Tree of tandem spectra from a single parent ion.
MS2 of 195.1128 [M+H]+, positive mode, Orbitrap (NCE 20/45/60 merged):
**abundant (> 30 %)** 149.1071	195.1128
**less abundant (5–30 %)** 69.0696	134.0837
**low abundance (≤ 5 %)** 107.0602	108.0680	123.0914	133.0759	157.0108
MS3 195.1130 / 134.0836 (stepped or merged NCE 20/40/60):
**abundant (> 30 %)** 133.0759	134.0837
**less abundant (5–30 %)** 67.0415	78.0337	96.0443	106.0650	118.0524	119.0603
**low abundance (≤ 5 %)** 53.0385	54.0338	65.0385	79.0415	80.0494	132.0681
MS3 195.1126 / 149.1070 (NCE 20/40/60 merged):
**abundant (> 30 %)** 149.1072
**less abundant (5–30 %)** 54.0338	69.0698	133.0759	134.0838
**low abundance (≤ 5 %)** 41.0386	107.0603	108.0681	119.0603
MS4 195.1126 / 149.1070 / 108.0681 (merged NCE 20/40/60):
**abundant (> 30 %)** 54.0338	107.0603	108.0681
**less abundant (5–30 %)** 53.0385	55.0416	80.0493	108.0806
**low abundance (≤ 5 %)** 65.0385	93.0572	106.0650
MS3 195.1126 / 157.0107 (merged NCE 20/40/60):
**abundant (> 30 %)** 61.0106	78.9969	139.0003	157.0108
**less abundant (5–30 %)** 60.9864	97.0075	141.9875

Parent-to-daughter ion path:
C10H15N2O2+, minus C2H5O2 gives C8H10N2+
C10H15N2O2+, minus CH2O2 gives C9H13N2+, minus C3H5 gives C6H8N2+
formula	C10H14N2O2
smiles	CC1CCCn2c(CC(=O)O)cnc21
